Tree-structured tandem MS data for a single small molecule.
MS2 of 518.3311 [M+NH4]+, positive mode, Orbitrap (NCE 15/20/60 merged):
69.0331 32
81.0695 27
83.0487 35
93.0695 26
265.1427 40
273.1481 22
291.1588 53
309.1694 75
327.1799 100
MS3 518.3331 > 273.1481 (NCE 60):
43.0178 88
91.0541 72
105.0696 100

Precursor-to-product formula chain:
C26H48NO9+ -(C9H27NO6)-> C17H21O3+
{"formula": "C26H44O9", "class": "Lipids and lipid-like molecules > Fatty Acyls > Fatty acids and conjugates", "np_class": "Polyketides / Linear polyketides", "smiles": "CC(=CC(=O)OCCCCCCCCC(=O)O)CC1OCC(CC2OC2C(C)C(C)O)C(O)C1O", "name": "Mupirocin", "main_family": "Pseudomonadaceae"}
